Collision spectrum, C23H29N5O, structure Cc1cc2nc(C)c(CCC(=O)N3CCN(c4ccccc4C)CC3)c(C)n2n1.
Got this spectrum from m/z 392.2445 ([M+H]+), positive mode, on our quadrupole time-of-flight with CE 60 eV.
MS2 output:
m/z                 Relative intensity
---------------------------------------
106.0658            8
119.0735            7
133.0769            12
134.0956            21
147.0921            8
174.1032            100
